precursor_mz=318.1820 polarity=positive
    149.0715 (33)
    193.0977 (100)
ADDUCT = [M+H-NH3]+
FORMULA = C17H26N4O3
PRECURSOR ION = C17H24N3O3+
SMILES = CC1Cc2c(C(=O)N(C)C3(C(N)=O)CCCC3)nn(C)c2C(C)O1
INSTRUMENT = Bruker timsTOF Pro 2
COLLISION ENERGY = 40 eV
CCS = 177.0
